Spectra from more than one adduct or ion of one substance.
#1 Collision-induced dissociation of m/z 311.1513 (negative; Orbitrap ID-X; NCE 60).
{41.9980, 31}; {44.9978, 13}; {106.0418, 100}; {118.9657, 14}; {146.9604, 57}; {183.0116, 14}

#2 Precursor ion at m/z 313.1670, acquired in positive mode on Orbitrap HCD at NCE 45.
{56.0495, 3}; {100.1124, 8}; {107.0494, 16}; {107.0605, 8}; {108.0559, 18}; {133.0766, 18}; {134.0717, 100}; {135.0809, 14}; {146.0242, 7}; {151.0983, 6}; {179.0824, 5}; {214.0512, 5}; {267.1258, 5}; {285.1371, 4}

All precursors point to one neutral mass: 312.1586 from 311.1513 as [M-H]-; 312.1597 from 313.1670 as [M+H]+.
1. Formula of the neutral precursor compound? C17H20N4O2
2. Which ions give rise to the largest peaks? from the [M+H]+ precursor, 135.0809 C9H11O+; 134.0717 C7H8N3+; 108.0559 C5H6N3+; 107.0605 C6H7N2+; 107.0494 C7H7O+
3. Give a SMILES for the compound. CCOc1ccc(CC(=O)NC2CN(c3cnccn3)C2)cc1
